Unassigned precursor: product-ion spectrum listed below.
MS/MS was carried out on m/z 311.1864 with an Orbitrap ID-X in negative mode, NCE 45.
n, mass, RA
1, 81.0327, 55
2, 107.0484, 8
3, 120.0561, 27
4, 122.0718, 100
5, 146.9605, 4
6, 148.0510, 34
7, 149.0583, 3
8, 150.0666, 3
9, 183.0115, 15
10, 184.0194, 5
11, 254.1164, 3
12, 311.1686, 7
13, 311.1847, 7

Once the [M-H]- adduct is accounted for, M = 311.1864 + 1.0073 = 312.1937 Da.
5 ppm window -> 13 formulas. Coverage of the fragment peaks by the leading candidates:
C13H24F4N4 -0.1 ppm, 21%
C11H21FN10 +0.7 ppm, 74%
C8H22F2N10O -3.0 ppm, 27%
C18H24N4O -4.3 ppm, 91%
C18H24N4O (-4.3 ppm, RDBE 9) gives the best fit to the product ions.
The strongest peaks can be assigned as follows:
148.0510 C7H6N3O-, loss of C11H17N
122.0718 C6H8N3-, loss of C12H15NO
120.0561 C6H6N3-, loss of C12H17NO
107.0484 C5H5N3-, loss of C13H18NO
81.0327 C3H3N3-, loss of C15H20NO
Formula C18H24N4O - structure CC(C)CC(NC(=O)C1CCn2ncnc2C1)c1ccccc1.
